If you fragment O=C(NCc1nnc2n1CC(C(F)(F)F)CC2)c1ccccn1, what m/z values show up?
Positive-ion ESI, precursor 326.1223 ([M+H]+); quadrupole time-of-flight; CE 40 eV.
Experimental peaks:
mz,intensity
78.034,27
80.050,3
106.029,17
130.047,8
135.056,8
192.075,15
204.075,100
247.080,6
326.122,5
